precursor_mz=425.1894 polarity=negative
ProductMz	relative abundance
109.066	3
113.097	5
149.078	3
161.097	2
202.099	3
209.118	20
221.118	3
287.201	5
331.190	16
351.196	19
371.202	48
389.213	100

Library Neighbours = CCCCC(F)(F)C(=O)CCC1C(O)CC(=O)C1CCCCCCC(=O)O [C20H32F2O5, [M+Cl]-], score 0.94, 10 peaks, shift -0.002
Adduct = [M+Cl]-
Formula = C20H32F2O5
Neutral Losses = ClH (hydrogen chloride) to 389.213
Class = Eicosanoids
Smiles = CCCCC(F)(F)C1(O)CCC2C(CC(=O)C2CCCCCCC(=O)O)O1
Name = Lubiprostone
Instrument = Orbitrap ID-X, MSn scans merged into one pseudo-MS2
Collision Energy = stepped or merged NCE 15/20/40/60
